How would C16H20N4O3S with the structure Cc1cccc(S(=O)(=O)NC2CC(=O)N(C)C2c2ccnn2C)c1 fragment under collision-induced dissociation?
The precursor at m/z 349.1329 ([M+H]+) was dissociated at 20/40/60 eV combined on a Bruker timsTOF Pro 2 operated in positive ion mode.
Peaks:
strong (>30%): 111.056 [C5H7N2O+] 194.117 349.134 [C16H21N4O3S+]
medium (5-30%): 91.055 [C7H7+] 95.061 [C5H7N2+] 119.061 [C7H7N2+] 120.066 163.075
